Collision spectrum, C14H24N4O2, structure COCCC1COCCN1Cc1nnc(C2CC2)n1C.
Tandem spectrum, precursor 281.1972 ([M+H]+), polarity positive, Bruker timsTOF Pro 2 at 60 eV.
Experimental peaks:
high [30-100%]	100.076 [C5H10NO+]
mid [5-30%]	70.066 [C4H8N+], 72.082 [C4H10N+]
Ion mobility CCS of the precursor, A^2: 166.4
